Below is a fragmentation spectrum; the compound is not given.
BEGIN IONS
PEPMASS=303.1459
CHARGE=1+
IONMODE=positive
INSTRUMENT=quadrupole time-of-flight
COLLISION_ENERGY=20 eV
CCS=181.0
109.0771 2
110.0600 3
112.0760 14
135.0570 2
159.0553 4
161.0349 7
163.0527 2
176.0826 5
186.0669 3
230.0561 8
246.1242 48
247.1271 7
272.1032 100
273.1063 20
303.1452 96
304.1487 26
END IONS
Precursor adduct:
[M+H]+
State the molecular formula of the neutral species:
C15H18N4O3
Structure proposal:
CNC(=O)Nc1cccc(NC(=O)c2cc(C(C)C)no2)c1
